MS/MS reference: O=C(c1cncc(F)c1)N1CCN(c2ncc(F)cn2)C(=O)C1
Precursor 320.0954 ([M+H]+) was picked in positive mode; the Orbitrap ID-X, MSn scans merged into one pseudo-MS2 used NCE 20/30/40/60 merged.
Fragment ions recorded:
- INTENSE: 96.024 [C5H3FN+],124.019 [C6H3FNO+],167.061 [C8H8FN2O+]
- MODERATE: 75.010,76.018 [C5H2N+],114.035,140.062 [C6H7FN3+],320.095 [C14H12F2N5O2+]
- FAINT: 50.015,69.013,98.040 [C5H5FN+],113.051 [C5H6FN2+],114.046 [C4H5FN3+],115.030,263.074 [C12H9F2N4O+],292.100 [C13H12F2N5O+]
